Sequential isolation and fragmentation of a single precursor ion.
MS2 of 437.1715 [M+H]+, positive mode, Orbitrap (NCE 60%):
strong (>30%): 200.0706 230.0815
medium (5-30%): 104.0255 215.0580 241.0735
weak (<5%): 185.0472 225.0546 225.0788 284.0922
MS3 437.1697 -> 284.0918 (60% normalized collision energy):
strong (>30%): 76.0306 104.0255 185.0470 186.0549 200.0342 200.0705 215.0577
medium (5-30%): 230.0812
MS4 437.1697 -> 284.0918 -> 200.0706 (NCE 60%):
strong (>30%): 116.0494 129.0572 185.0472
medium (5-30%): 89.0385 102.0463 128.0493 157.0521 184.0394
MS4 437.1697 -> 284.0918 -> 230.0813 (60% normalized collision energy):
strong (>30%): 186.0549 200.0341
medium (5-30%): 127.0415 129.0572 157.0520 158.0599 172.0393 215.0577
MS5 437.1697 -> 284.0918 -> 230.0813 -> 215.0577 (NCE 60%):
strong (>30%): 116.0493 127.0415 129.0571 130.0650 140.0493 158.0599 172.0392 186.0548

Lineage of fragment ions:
C24H25N2O6+ -(C8H11NO2)-> C16H14NO4+ -(C3H2O)-> C13H12NO3+ -(CH3)-> C12H9NO3+
Which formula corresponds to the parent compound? C24H24N2O6
Deduced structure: COc1ccc(NC(=O)c2cccc(C(=O)Nc3ccc(OC)cc3OC)c2)c(OC)c1
